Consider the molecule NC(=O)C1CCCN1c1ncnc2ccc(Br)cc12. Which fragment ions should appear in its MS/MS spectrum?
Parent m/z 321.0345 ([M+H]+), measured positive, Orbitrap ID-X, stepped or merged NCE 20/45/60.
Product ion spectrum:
• 321.0344	100
• 304.0083	6
• 278.0289	6
• 277.0210	22
• 276.0132	12
• 258.9863	3
• 248.9897	22
• 247.9816	27
• 246.9864	8
• 223.9818	11
• 222.9864	2
• 221.9785	9
• 208.9709	5
• 207.9629	6
• 199.1102	2
